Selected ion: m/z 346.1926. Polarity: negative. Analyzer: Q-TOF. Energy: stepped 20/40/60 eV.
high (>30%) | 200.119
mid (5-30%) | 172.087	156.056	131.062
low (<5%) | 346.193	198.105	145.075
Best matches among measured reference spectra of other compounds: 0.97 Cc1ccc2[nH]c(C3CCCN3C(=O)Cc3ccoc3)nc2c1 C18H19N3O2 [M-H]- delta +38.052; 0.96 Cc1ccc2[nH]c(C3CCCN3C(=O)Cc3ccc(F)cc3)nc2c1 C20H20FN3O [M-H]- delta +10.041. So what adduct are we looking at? [M-H]-. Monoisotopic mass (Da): 347.1998. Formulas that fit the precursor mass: C22H25N3O (+0.3 ppm), C17H25F4N3 (+4.1 ppm), C11H25N9O4 (-8.9 ppm); 28 CHNOPSFCl formulas within 10 ppm. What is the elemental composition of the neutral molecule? C22H25N3O. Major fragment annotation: 200.119 C12H14N3-, 172.087 C10H10N3-, 156.056 C9H6N3-, 131.062 C8H7N2-. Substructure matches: amide, benzene ring, pyrrolidine, imidazole. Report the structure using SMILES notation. Cc1ccc(C)c(CC(=O)N2CCCC2c2nc3cc(C)ccc3[nH]2)c1.
